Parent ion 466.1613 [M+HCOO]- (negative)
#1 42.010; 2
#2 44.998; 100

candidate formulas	C18H29ClF5NS (+0.4 ppm), C18H24ClN7O3 (+0.4 ppm), C23H26ClF2NO2 (+2.6 ppm), C24H19N7O (-4.8 ppm); 75 CHNOPSFCl formulas within 5 ppm
formula	C18H24ClN7O3
fragments	44.998 CHO2-
smiles	n1nc(CN2CCN(C(=O)NCCC(=O)OCC)CC2)n(-c2ccc(Cl)cc2)n1
instrument	Orbitrap ID-X, MSn scans merged into one pseudo-MS2
collision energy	merged NCE 15/20/40/60
